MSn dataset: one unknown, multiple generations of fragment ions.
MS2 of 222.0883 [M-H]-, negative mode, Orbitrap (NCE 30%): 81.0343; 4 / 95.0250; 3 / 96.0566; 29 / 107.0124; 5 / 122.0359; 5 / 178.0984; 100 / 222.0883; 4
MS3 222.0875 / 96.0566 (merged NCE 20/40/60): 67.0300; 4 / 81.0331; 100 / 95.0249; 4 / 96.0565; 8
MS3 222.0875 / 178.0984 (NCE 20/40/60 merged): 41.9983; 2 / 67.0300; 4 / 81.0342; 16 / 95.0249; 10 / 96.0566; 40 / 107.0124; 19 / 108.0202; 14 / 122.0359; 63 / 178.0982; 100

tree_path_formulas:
C10H12N3O3-, minus C6H6O3 gives C4H6N3-
C10H12N3O3-, minus CO2 gives C9H12N3O-
Give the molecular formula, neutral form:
C10H13N3O3
Q: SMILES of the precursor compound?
Cn1cc(N2CC(C(=O)O)CCC2=O)cn1
